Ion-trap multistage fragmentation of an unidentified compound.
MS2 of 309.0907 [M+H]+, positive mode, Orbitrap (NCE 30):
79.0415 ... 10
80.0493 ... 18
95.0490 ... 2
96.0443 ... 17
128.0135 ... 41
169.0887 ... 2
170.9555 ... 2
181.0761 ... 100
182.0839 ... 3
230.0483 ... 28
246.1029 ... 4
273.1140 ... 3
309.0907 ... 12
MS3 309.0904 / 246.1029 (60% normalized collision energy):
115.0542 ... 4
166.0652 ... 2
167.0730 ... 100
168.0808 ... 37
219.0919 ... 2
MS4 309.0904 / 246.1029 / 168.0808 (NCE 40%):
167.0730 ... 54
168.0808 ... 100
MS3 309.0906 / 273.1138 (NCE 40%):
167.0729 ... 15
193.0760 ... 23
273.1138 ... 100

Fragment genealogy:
C17H14ClN4+, minus ClH gives C17H13N4+
- Candidate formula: C17H13ClN4
- Output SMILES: Clc1ccc(NN=C(c2ccccc2)c2ccccn2)nc1
- Give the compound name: JIB 04
